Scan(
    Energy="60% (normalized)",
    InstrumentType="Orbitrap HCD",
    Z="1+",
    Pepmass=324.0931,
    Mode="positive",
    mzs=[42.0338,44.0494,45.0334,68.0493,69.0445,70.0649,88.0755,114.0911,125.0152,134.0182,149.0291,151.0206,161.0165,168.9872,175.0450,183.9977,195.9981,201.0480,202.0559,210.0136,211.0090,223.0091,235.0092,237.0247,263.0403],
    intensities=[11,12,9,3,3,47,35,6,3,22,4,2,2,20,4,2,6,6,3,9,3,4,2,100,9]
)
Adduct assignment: [M+H]+
Assigned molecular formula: C15H18ClN3OS
Present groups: alcohol; tertiary amine; benzene ring; piperazine; thiazole; aryl chloride
What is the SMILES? OCCN1CCN(c2nc(-c3ccc(Cl)cc3)cs2)CC1
